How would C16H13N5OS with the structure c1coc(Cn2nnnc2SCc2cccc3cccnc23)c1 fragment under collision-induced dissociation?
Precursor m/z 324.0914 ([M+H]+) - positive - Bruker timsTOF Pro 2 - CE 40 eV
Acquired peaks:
m/z        height     annotation
================================
81.034     1000       C5H5O+
130.066    141        C9H8N+
142.066    370        C10H8N+
154.066    205
173.030    26         C10H7NS+
174.038    711        C10H8NS+
176.034    47
CCS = 170.5
